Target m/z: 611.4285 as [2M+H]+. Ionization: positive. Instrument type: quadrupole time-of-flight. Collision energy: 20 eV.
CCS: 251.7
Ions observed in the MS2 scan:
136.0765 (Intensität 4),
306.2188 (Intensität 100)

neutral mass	305.2103
formula	C17H27N3O2
fragments	306.2188 C17H28N3O2+, 136.0765 C8H10NO+
groups	amide, lactam
smiles	CC(C)n1cccc1C(=O)NC1CCC(=O)NC1C(C)(C)C
